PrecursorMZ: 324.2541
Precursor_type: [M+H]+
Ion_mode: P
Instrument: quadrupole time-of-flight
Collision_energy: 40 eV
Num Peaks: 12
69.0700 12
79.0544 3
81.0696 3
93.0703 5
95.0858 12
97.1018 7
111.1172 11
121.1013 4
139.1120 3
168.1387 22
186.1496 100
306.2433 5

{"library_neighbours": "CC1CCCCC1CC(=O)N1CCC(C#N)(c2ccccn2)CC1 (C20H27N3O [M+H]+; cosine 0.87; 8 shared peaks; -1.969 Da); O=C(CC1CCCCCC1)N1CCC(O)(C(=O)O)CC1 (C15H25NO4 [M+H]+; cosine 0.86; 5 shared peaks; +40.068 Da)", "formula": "C19H33NO3", "fragments": "306.2433 C19H32NO2+; 186.1496 C10H20NO2+; 168.1387 C10H18NO+; 111.1172 C8H15+; 97.1018 C7H13+; 95.0858 C7H11+; 93.0703 C7H9+; 69.0700 C5H9+", "smiles": "CC1CCCCC1CC(=O)N1CC2(CCOCC2)CCC1CO"}
